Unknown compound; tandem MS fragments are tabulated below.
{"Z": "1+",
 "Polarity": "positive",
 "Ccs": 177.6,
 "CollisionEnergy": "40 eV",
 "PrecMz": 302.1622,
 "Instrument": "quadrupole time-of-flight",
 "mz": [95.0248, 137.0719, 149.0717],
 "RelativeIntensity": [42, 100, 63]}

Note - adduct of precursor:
[M+H]+
Composition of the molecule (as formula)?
C15H19N5O2
Structure, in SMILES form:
O=C(NCc1cc2n(n1)CCCO2)c1cnn(C2CCC2)c1
Best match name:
1-cyclobutyl-N-({5H,6H,7H-pyrazolo[3,2-b][1,3]oxazin-2-yl}methyl)-1H-pyrazole-4-carboxamide
